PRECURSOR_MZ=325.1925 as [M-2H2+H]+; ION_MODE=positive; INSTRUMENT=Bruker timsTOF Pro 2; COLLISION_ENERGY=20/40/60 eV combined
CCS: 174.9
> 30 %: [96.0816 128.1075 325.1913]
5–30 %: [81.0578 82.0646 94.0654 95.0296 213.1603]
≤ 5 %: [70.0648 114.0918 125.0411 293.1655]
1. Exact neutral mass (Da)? 328.2151
2. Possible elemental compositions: C17H29FN2O3 (+0.9 ppm), C15H31F3N2S (+1.6 ppm), C20H28N2O2 (+4.4 ppm), C10H26F2N8O2 (+5.6 ppm); 19 CHNOPSFCl formulas within 10 ppm
3. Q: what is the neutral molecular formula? C20H28N2O2
4. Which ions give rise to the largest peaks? 128.1075 C7H14NO+; 96.0816 C6H10N+; 94.0654 C6H8N+; 82.0646 C5H8N+; 81.0578 C5H7N+
5. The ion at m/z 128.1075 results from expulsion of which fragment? C13H11NO
6. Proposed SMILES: c1cccc(N(C)C(=O)CC(C)NC2C3CCOC3C23CCC3)c1
